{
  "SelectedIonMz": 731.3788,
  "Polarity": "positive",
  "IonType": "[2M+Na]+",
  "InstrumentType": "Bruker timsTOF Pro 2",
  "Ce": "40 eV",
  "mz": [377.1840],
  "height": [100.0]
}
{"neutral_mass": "354.1943", "formula": "C21H26N2O3", "fragments": "377.1840 C21H26N2NaO3+"}
